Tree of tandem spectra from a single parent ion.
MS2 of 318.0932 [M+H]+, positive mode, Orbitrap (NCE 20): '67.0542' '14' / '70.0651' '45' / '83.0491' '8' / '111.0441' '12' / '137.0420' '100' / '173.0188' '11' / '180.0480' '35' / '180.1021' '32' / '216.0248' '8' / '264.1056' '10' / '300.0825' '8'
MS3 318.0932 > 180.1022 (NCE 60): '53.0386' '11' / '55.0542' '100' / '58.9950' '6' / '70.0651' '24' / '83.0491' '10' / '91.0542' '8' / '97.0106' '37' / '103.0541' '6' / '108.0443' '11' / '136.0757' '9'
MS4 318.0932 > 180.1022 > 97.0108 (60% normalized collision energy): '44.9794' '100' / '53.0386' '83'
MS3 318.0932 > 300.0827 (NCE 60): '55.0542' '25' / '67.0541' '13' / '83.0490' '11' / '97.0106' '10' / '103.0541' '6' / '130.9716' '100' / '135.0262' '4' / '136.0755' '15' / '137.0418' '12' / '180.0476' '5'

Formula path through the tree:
C14H21ClNO3S+ -(C4H7ClOS)-> C10H14NO2+
C14H21ClNO3S+ -(H2O)-> C14H19ClNO2S+
1. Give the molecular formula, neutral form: C14H20ClNO3S
2. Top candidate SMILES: c1(CCCCNC(=O)C(O)C2(O)CCC2)ccc(Cl)s1
